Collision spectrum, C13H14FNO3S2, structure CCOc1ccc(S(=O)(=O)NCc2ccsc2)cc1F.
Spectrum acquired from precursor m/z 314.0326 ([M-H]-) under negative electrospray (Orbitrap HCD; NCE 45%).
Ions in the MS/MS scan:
64.970:100[HO2S-] 111.025:20[C6H4FO-] 126.012:8 173.968:25[C5H4NO2S2-] 203.017:9 218.028:12 220.023:15 221.031:16
